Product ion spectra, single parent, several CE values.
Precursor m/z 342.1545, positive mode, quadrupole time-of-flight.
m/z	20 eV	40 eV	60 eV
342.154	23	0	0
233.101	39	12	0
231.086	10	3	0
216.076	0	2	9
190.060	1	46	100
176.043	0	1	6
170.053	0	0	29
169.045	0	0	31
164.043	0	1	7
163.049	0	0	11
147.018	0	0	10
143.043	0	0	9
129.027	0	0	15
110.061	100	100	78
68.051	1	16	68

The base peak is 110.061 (C6H8NO+) when the collision energy is low and 190.060 (C7H7F3N3+) when it is high.
ADDUCT: [M+H]+
FRAGMENTS: 233.101 C9H12F3N4+; 190.060 C7H7F3N3+; 170.053 C7H6F2N3+; 147.018 C5H2F3N2+; 110.061 C6H8NO+; 68.051 C4H6N+
FORMULA: C15H18F3N5O
SMILES: c1(N2CCN(Cc3c(C)noc3C)CC2)nccc(C(F)(F)F)n1
